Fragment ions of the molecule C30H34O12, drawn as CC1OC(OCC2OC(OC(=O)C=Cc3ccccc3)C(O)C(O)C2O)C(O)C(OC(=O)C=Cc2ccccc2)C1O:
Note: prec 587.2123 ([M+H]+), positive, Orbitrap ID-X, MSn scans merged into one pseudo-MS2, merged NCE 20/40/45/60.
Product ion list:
Short (≤ 5 %): 102.0463 [C8H6+]
Medium (5–30 %): 51.0230 [C4H3+]; 95.0491 [C6H7O+]
Tall (> 30 %): 77.0385 [C6H5+]; 103.0542 [C8H7+]; 131.0491 [C9H7O+]; 277.1075 [C15H17O5+]
